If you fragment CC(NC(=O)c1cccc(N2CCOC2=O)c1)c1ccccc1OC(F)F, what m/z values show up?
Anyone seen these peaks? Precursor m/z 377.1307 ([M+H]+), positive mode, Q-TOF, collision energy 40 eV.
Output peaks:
77.0393: 7, 91.0549: 5, 103.0547: 42 C8H7+, 105.0705: 5, 106.0658: 4, 120.0812: 2 C8H10N+, 121.0653: 19 C8H9O+, 123.0609: 18 C8H8F+, 131.0495: 48 C9H7O+, 134.0603: 4 C8H8NO+, 148.0762: 21 C9H10NO+, 151.0558: 13 C9H8FO+, 162.0555: 20 C9H8NO2+, 164.0707: 5 C9H10NO2+, 171.0620: 24 C9H9F2O+, 190.0504: 100 C10H8NO3+
